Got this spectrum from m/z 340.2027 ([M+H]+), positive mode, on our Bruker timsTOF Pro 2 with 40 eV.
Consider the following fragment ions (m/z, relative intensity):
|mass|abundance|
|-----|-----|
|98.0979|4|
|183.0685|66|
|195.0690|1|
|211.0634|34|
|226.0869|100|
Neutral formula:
C20H25N3O2
Structure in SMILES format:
c1ccc(C(=O)N2CCC(CN)CC2)c(Nc2ccc(OC)cc2)c1
Assigned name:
N-{2-[4-(aminomethyl)piperidine-1-carbonyl]phenyl}-4-methoxyaniline
